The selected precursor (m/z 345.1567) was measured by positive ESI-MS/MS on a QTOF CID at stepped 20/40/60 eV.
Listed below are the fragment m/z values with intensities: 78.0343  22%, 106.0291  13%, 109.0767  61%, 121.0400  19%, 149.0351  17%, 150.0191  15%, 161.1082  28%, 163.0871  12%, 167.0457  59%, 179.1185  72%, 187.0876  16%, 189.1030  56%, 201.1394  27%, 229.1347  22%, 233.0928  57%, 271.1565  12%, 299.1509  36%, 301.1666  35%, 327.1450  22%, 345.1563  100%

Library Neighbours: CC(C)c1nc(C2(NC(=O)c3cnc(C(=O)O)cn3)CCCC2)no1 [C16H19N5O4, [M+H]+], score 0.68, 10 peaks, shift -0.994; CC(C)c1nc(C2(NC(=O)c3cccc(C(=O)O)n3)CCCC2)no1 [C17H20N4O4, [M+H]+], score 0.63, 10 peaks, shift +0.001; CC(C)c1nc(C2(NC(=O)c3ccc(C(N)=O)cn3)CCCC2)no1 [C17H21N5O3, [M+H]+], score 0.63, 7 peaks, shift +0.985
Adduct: [M+H]+
Candidate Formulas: C14H21FN4O5 (-0.5 ppm), C16H25ClN2O4 (-2.5 ppm), C17H20N4O4 (+2.8 ppm), C12H29ClN4OS2 (+6.7 ppm), C14H30ClO5P (-7.3 ppm); 62 CHNOPSFCl formulas within 10 ppm
Formula: C17H20N4O4
Precursor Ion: C17H21N4O4+
Smiles: CC(C)c1nc(C2(NC(=O)c3cc(C(=O)O)ccn3)CCCC2)no1
